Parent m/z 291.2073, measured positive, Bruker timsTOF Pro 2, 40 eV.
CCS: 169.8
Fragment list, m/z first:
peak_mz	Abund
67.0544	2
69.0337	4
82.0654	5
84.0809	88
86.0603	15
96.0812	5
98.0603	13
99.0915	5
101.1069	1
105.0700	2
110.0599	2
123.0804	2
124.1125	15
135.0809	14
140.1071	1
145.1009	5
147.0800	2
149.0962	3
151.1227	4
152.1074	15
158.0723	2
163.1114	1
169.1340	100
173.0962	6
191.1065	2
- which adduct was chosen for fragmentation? [M+H]+
- Based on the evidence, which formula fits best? C17H26N2O2
- SMILES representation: Cc1ccc(OCCCC(=O)N2CCCC(N)C2)cc1C
